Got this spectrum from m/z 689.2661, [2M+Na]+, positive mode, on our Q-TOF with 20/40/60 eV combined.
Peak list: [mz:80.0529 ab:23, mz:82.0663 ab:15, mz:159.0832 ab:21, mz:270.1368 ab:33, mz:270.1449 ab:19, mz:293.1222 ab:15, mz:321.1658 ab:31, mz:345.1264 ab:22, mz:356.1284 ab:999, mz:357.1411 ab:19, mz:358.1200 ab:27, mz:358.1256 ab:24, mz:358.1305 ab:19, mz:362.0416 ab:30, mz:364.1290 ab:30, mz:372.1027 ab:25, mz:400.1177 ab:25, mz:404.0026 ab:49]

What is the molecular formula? C18H23NO3S
Can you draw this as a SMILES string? C=CCN(C(=O)C1CC1c1cccc(C)c1)C1CCS(=O)(=O)C1
